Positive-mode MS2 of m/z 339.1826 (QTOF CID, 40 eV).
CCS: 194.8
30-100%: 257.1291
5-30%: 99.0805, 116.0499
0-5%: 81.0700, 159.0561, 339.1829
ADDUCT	[M+H]+
FORMULA	C19H22N4O2
SMILES	n1ccn(Cc2cccc(-c3noc(C4CC(C)CCO4)n3)c2)c1C
